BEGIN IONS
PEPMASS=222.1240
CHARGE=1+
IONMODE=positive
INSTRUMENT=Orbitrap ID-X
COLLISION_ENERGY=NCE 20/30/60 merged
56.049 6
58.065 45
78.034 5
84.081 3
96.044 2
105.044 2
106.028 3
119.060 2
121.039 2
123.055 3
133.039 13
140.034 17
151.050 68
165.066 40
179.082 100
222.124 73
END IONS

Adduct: [M+H]+
Formula: C11H15N3O2
Smiles: O=C(O)c1ccc(N2CCCNCC2)nc1
